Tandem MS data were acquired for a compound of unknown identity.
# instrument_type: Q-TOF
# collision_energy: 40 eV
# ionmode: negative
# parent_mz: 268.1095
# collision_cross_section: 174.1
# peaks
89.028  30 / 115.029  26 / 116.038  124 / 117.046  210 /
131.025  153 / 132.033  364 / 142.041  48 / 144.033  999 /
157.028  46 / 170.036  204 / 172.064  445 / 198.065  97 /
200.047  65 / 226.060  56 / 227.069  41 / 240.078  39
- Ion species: [M-H]-
- What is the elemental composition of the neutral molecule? C15H15N3O2
- SMILES: C1CC1n1c(=O)[nH]c2ccc(C(=O)NCC#CC)cc21
- What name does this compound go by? N-(but-2-yn-1-yl)-3-cyclopropyl-2-oxo-2,3-dihydro-1H-1,3-benzodiazole-5-carboxamide
